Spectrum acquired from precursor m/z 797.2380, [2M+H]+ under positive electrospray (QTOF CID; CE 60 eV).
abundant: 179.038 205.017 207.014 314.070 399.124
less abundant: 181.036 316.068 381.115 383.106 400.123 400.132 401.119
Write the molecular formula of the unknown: C20H19ClN4O3. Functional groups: amide, benzene ring, pyrazole, aryl chloride. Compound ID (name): 1-(3-chlorophenyl)-N-{3-[(ethylcarbamoyl)methoxy]phenyl}-1H-pyrazole-4-carboxamide. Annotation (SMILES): CCNC(=O)COc1cccc(NC(=O)c2cnn(-c3cccc(Cl)c3)c2)c1.
